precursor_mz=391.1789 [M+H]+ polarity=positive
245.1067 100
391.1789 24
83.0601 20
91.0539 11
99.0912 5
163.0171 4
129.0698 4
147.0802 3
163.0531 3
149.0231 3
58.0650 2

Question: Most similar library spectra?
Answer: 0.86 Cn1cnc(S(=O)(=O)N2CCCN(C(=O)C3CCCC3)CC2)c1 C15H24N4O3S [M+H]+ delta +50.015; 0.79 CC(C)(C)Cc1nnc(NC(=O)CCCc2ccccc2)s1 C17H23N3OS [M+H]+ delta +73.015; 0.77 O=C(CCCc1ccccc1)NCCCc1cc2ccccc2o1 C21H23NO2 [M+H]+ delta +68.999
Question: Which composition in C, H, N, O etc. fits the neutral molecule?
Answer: C19H26N4O3S
Question: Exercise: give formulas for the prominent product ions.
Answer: 245.1067 C9H17N4O2S+; 147.0802 C10H11O+; 129.0698 C10H9+; 99.0912 C5H11N2+; 91.0539 C7H7+; 83.0601 C4H7N2+
Question: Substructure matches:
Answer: amide; sulfonamide; benzene ring; imidazole
Question: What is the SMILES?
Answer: Cn1cnc(S(=O)(=O)N2CCCN(C(=O)CCCc3ccccc3)CC2)c1
Question: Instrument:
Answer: Orbitrap ID-X
Question: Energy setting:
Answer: stepped or merged NCE 20/30/60
